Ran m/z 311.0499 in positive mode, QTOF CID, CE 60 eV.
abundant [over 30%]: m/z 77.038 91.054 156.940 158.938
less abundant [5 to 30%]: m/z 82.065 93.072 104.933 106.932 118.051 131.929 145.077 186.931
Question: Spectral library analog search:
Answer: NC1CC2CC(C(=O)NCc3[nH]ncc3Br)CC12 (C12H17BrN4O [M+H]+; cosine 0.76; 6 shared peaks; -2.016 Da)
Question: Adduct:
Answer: [M+H]+
Question: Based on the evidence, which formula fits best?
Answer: C12H15BrN4O
Question: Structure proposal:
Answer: NC1CC(NC(=O)c2ncc(Br)cn2)C12CCC2
